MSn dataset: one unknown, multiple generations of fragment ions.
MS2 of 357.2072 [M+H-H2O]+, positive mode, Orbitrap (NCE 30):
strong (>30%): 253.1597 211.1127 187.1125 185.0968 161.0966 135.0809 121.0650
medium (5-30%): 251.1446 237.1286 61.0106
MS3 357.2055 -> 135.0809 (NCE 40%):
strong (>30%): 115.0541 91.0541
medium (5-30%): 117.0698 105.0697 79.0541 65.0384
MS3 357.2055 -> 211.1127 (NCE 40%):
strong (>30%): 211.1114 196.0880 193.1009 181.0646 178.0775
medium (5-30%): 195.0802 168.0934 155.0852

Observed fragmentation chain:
C22H29O4+ -(C13H18O3)-> C9H11O+
C22H29O4+ -(C7H14O3)-> C15H15O+
{"formula": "C22H30O5", "smiles": "CC1CC2C(C(O)CC3(C)C2CCC3(O)C(=O)CO)C2(C)C=CC(=O)C=C12", "name": "methylprednisolone"}
